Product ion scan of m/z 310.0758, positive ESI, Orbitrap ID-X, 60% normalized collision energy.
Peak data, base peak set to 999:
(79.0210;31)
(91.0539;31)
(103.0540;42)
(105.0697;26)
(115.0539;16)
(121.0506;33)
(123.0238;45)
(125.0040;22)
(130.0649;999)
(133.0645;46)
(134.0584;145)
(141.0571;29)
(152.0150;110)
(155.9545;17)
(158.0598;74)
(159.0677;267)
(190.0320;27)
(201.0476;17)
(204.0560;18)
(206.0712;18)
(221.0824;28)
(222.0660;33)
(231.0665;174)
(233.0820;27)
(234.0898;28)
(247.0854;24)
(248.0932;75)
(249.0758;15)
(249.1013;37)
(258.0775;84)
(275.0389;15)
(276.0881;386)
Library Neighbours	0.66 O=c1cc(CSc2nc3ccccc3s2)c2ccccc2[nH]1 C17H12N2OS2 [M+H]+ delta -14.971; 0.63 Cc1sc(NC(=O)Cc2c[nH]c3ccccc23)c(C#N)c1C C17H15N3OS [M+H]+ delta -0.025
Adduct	[M+H]+
Formula	C15H11N5OS
Precursor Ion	C15H12N5OS+
Fragments	159.0677 C10H9NO+, 158.0598 C10H8NO+, 152.0150 C5H4N4S+, 130.0649 C9H8N+, 121.0506 C5H5N4+
Rdbe	13
Groups	thioether, benzene ring, pyridine, imidazole, pyrimidine
Smiles	Oc1cc(CSc2ncnc3nc[nH]c23)c2ccccc2n1
